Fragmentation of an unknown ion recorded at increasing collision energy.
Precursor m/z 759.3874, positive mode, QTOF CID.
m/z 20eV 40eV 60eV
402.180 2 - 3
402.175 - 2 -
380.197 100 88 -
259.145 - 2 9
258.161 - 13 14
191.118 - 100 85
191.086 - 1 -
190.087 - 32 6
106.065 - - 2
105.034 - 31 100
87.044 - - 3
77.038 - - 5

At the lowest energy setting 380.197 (C22H26N3O3+) is the base peak; at the highest, 105.034 (C7H5O+) is.
Question: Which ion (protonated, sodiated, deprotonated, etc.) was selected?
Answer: [2M+H]+
Question: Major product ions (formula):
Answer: 380.197 C22H26N3O3+, 258.161 C15H20N3O+, 191.118 C11H15N2O+, 190.087 C11H12NO2+, 105.034 C7H5O+
Question: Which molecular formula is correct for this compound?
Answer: C22H25N3O3
Question: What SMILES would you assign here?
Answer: Cc1cc(NC(=O)CCCNC(=O)c2ccccc2)ccc1N1CCCC1=O
Question: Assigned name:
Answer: N-[3-methyl-4-(2-oxopyrrolidin-1-yl)phenyl]-4-(phenylformamido)butanamide
